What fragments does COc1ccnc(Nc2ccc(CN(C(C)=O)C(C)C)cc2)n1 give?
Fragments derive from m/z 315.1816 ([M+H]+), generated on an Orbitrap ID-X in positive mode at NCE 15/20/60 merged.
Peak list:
big peaks at m/z 214.098 [C12H12N3O+].
mid-size peaks at m/z 72.081 [C4H10N+] / 109.040 [C5H5N2O+] / 145.076 [C9H9N2+] / 158.060 / 315.182 [C17H23N4O2+].
small peaks at m/z 114.091 [C6H12NO+] / 182.072 [C11H8N3+].
